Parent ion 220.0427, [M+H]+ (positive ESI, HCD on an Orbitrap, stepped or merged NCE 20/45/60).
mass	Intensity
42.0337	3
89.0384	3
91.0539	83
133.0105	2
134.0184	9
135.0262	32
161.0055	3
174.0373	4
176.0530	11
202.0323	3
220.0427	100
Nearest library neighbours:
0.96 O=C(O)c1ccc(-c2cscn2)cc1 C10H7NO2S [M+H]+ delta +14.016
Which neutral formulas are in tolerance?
C11H9NO2S (+0.1 ppm), C5H8F3NO5 (-0.2 ppm), C9H3F2N5 (-1.0 ppm), C6H10ClN5S (+4.0 ppm); 5 CHNOPSFCl formulas within 5 ppm
Which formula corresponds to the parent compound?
C11H9NO2S
List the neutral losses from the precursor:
H2O (water) to 202.0323; CO2 (carbon dioxide) to 176.0530; CH2O2 (formic acid (or H2O + CO)) to 174.0373
Structure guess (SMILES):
Cc1nc(-c2ccc(C(=O)O)cc2)cs1
